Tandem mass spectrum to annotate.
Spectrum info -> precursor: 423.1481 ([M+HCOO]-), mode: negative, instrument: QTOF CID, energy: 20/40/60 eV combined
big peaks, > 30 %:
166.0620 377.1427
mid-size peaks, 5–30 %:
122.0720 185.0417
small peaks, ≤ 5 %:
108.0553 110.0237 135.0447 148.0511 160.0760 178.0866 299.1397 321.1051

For [M+HCOO]- the neutral molecule weighs 423.1481 - 44.9982 = 378.1499.
Elemental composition C18H20F2N4O3 (-1.2 ppm, RDBE 10), picked from 111 formulas within 10 ppm.
The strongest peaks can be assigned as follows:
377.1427 C18H19F2N4O3-, loss of formic acid from the adduct (CH2O2)
185.0417 C9H7F2O2-, loss of C10H14N4O3
166.0620 C7H8N3O2-, loss of C12H13F2NO3
135.0447 C8H7O2-, loss of C11H14F2N4O3
122.0720 C6H8N3-, loss of C13H13F2NO5
108.0553 C5H6N3-, loss of C14H15F2NO5
Interpreted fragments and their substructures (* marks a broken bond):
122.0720 *Cn1cc(C2CC2)nn1
108.0553 *n1cc(C2CC2)nn1
Identified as n1nc(C2CC2)cn1CC(=O)N1CCOC(c2cccc(OC(F)F)c2)C1 (molecular formula C18H20F2N4O3).
